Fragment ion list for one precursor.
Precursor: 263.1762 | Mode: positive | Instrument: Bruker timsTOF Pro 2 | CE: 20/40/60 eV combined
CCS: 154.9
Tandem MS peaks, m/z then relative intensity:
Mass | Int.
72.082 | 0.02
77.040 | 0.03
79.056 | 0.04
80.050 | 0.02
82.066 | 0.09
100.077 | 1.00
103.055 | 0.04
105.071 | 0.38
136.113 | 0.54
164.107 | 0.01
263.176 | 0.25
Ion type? [M+H]+. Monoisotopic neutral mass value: 262.1681. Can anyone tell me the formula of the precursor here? C15H23N2O2+. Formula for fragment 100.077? C5H10NO+. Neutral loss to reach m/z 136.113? C6H9NO2. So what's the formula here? C15H22N2O2. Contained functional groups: amide; secondary amine; benzene ring; morpholine. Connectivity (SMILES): c1cccc(CCN(C)C(=O)C2NCCOC2C)c1. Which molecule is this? (2R,3S)-N,2-dimethyl-N-(2-phenylethyl)morpholine-3-carboxamide.
